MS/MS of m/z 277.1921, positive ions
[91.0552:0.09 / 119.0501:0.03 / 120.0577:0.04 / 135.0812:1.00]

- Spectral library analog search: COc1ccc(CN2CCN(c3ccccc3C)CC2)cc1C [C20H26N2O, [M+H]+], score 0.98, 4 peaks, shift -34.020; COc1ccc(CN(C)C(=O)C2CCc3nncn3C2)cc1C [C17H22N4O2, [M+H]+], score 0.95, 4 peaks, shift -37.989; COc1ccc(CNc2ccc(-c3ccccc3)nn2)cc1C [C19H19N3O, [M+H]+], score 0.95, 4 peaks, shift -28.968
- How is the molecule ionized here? [M+H]+
- Candidate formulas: C13H25FN2O3 (-0.4 ppm), C15H29ClO2 (-2.8 ppm), C16H24N2O2 (+3.8 ppm), C11H22F2N6 (-9.3 ppm), C9H21FN8O (+9.4 ppm); 9 CHNOPSFCl formulas within 10 ppm
- Identify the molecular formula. C16H24N2O2
- Label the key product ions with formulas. 135.0812 C9H11O+; 120.0577 C8H8O+; 91.0552 C7H7+
- Give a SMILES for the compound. COc1ccc(CN(C)C(=O)C2CCCC2N)cc1C
- MS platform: Bruker timsTOF Pro 2
- Collision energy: 40 eV
- CCS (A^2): 171.0
